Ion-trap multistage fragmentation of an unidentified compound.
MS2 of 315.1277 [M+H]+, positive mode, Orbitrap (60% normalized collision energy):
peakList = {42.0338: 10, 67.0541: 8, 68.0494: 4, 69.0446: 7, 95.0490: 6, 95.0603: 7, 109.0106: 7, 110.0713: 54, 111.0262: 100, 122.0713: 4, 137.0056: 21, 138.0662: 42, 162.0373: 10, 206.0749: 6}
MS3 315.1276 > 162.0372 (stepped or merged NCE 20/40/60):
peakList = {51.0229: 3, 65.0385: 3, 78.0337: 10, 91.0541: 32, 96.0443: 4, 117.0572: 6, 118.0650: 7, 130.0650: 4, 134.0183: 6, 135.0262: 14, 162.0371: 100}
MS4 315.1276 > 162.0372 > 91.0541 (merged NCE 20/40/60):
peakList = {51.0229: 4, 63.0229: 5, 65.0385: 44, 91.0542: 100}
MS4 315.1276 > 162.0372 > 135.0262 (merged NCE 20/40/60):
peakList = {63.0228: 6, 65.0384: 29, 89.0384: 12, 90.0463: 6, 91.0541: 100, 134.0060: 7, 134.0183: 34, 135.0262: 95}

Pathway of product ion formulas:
C16H19N4OS+ -(C7H11N3O)-> C9H8NS+ -(CHN)-> C8H7S+
{"formula": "C16H18N4OS", "smiles": "Cc1n[nH]c(C)c1NC(=O)CC(c1ccsc1)n1cccc1", "name": "EiM08-39301"}
